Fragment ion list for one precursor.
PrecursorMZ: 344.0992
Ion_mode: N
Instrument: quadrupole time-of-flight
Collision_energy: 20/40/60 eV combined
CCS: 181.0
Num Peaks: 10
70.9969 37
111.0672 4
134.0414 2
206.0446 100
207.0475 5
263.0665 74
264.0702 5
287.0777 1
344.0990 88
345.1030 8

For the [M-H]- case the neutral comes to 344.0992 + 1.0073 = 345.1065 Da.
Mass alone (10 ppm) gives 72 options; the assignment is C16H16FN5OS, error +1.5 ppm, RDBE 11.
Candidate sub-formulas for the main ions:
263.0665 C13H12FN2OS-, loss of C3H3N3
206.0446 C11H9FNS-, loss of C5H6N4O
111.0672 C4H7N4-, loss of C12H8FNOS
Structure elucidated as Cc1nc(Cc2ccc(F)cc2)sc1C(=O)N(C)Cc1nnc[nH]1; its formula is C16H16FN5OS.
